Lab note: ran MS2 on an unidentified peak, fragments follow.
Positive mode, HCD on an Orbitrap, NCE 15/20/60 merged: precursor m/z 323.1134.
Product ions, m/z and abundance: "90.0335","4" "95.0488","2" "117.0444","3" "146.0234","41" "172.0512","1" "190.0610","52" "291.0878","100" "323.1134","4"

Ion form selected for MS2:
[M+H]+
Formula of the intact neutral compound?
C17H14N4O3
Detected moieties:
ester; amide; methoxy; benzene ring
Which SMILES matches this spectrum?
c1cccc(C(=O)OC)c1NC(=O)c1ncn(-c2ccccc2)n1
